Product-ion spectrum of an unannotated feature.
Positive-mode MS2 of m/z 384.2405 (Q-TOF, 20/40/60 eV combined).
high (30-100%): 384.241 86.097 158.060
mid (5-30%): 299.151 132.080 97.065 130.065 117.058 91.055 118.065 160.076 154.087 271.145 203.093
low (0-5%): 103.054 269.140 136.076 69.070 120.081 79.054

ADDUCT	[M+H]+
FORMULA	C21H29N5O2
GROUPS	amide; tertiary amine; benzene ring; piperidine
NAME	1-(3-methylphenyl)-N-{[4-(piperidin-1-yl)oxan-4-yl]methyl}-1H-1,2,3-triazole-4-carboxamide
SMILES	Cc1cccc(-n2cc(C(=O)NCC3(N4CCCCC4)CCOCC3)nn2)c1
